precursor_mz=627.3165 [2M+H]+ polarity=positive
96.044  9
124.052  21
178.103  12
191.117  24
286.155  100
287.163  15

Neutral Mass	313.1539
Formula	C16H19N5O2
Precursor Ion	C32H39N10O4+
Smiles	CN(C(=O)Cc1cnnn1C)C1CCN(c2ccccc2)C1=O
Instrument	Bruker timsTOF Pro 2
Collision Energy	60 eV
Ccs	232.3
